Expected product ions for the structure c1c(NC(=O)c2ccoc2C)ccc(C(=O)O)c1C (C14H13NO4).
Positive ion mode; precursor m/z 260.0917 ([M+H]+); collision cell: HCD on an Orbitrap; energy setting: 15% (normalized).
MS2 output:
> mz:260.0914 ab:999
> mz:109.0285 ab:183
> mz:216.1020 ab:94
> mz:83.0491 ab:59
> mz:134.0600 ab:37
